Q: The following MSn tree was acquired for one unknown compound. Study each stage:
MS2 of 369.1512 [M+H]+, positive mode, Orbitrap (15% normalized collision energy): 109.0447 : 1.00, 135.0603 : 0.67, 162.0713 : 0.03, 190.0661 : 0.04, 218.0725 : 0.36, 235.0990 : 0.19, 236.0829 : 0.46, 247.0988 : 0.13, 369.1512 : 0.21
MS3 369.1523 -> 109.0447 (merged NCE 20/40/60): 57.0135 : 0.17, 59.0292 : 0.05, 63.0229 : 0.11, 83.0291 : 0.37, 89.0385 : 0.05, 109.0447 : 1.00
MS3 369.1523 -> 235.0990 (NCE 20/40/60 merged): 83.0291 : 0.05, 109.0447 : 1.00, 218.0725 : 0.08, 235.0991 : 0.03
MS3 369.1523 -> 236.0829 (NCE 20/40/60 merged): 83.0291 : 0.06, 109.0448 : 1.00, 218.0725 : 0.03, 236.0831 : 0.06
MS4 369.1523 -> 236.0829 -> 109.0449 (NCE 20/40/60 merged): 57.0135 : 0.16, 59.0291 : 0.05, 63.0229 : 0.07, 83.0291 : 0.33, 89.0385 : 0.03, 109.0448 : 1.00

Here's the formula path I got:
C20H19F2N4O+ -(C13H13FN4O)-> C7H6F+
C20H19F2N4O+ -(C9H7F)-> C11H12FN4O+
C20H19F2N4O+ -(C6H9F2N)-> C14H10N3O+
What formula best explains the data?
C20H18F2N4O
Any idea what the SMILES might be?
Cc1c(C(=O)NC2CC2c2cccc(F)c2)nnn1Cc1ccc(F)cc1
